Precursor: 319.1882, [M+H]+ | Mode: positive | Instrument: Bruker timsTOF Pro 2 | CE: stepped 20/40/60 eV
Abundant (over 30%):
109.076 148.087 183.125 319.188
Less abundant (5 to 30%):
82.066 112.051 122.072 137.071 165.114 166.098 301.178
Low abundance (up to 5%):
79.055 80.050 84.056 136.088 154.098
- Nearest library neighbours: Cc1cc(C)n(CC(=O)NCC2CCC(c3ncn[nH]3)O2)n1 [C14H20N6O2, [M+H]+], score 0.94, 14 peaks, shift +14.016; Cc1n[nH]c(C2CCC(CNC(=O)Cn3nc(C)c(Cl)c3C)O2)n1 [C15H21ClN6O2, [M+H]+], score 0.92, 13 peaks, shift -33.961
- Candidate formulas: C15H22N6O2 (+1.6 ppm), C12H23FN6O3 (-2.0 ppm), C14H27ClN4O2 (-4.2 ppm), C10H22F4N6O (+5.7 ppm), C10H20F2N10 (-9.8 ppm); 24 CHNOPSFCl formulas within 10 ppm
- Formula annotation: C15H22N6O2
- Interpreted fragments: 183.125 C8H15N4O+; 166.098 C8H12N3O+; 148.087 C8H10N3+; 137.071 C7H9N2O+; 109.076 C6H9N2+
- What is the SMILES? Cc1cc(C)n(CC(=O)NCC2CCC(c3nc(C)n[nH]3)O2)n1
